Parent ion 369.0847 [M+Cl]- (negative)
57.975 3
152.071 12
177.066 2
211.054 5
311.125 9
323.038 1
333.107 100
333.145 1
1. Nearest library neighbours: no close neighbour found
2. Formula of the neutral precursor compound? C17H19FN2O2S
3. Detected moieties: methoxy, aniline nitrogen, benzene ring, aryl fluoride
4. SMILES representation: COc1cc(NC(=S)NCCc2ccc(F)cc2)cc(OC)c1
5. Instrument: Orbitrap ID-X
6. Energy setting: 20% (normalized)
